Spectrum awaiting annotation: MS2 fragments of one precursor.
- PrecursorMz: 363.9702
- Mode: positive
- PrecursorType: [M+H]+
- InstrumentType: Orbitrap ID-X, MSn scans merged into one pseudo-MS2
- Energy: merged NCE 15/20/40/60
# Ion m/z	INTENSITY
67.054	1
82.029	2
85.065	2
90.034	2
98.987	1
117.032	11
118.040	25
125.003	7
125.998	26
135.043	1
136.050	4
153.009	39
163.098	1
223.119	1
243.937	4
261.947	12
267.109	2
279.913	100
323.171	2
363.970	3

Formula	C11H11ClIN3O
Groups	pyridine; pyrazole; aryl chloride
Smiles	c1cc2c(nc1Cl)c(I)nn2C1CCCCO1
